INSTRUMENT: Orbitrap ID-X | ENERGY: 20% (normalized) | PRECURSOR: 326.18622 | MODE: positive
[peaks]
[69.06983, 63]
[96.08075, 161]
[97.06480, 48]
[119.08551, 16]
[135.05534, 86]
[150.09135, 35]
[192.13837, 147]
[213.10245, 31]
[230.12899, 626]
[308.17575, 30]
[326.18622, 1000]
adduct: [M+H]+
formula: C19H23N3O2
smiles: O=C(C1CCCC1)N1CC2CCC2(Nc2nc3ccccc3o2)C1
